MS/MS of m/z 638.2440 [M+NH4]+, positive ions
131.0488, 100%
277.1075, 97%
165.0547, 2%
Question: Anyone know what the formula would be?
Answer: C30H36O14
Question: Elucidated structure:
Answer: CC1=CC(=O)C2(OC3OC(C)C(O)C(OC(=O)C=Cc4ccccc4)C3O)C=COC(OC3OC(CO)C(O)C(O)C3O)C12
Question: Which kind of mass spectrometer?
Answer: Orbitrap ID-X
Question: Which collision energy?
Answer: NCE 20%
